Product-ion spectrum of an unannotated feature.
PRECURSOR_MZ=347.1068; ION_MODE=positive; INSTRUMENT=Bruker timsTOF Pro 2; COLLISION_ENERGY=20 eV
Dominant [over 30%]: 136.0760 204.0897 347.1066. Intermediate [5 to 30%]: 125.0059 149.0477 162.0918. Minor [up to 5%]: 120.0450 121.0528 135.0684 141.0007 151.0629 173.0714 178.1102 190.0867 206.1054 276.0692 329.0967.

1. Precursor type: [M+H]+
2. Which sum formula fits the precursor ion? C17H19N2O4S+
3. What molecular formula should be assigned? C17H18N2O4S
4. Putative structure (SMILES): COc1ccccc1N1CCC(NS(=O)(=O)c2ccccc2)C1=O
